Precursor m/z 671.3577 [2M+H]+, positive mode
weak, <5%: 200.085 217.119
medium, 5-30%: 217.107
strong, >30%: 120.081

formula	C19H21N5O
groups	urea, benzene ring, pyridine, pyrazole
smiles	Cc1cnccc1CCNC(=O)Nc1cnn(-c2ccccc2)c1C
instrument	Bruker timsTOF Pro 2
collision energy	60 eV
ccs	252.9
